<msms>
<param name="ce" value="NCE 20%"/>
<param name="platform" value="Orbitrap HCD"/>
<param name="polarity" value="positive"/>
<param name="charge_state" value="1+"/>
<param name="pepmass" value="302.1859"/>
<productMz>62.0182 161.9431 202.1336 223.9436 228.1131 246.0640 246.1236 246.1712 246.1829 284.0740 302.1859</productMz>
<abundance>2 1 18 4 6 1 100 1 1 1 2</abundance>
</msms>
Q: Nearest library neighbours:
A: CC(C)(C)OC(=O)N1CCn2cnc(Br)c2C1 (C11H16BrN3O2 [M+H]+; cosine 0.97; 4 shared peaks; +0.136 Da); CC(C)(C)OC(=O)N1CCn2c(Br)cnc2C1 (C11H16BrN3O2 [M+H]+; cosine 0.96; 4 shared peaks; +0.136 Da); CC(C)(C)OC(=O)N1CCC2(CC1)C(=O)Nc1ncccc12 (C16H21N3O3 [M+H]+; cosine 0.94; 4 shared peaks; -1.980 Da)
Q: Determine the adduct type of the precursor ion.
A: [M+H]+
Q: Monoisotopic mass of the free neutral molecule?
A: 301.1790
Q: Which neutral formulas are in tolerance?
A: C14H27ClF3N (+0.7 ppm), C17H23N3O2 (-1.3 ppm), C10H20FN9O (+3.8 ppm), C12H26F3N3S (-4.4 ppm); 9 CHNOPSFCl formulas within 5 ppm
Q: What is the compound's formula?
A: C17H23N3O2
Q: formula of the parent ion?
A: C17H24N3O2+
Q: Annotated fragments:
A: 246.1236 C13H16N3O2+; 228.1131 C13H14N3O+; 202.1336 C12H16N3+
Q: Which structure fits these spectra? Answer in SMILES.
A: Cn1c(C2CCN(C(=O)OC(C)(C)C)C2)nc2ccccc21
